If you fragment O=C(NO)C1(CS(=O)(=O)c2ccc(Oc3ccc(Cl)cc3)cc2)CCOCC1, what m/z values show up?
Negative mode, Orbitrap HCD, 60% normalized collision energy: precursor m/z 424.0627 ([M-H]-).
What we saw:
| m/z | rel. int. |
|---|---|
| 126.9952 | 100 |
| 203.0262 | 77 |
| 266.9880 | 6 |
| 247.0158 | 5 |
| 219.0211 | 2 |
